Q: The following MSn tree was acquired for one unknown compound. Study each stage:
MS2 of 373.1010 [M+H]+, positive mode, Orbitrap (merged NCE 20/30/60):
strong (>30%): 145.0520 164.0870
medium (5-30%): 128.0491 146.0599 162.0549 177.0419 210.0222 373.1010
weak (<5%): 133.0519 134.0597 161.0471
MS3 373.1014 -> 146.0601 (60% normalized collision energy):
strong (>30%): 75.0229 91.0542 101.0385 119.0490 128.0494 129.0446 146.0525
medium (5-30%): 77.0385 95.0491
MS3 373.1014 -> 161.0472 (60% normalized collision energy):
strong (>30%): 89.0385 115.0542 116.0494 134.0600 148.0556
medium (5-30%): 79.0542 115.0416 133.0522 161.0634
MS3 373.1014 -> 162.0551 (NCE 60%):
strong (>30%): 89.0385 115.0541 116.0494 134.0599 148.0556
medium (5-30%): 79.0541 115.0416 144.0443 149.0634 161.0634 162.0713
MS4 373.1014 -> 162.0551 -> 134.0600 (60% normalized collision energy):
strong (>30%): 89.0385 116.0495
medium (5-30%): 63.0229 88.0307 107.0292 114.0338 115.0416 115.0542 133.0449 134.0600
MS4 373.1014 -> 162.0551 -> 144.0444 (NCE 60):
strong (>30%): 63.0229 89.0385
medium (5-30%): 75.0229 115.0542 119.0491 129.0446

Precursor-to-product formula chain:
C19H18FN2O3S+ -(C10H10FNO2S)-> C9H8NO+
FORMULA: C19H17FN2O3S
SMILES: Cc1cc(F)cc2c1CN(S(=O)(=O)c1ccc3[nH]c(=O)ccc3c1)CC2
NAME: 6-[(6-fluoro-8-methyl-1,2,3,4-tetrahydroisoquinolin-2-yl)sulfonyl]-1,2-dihydroquinolin-2-one
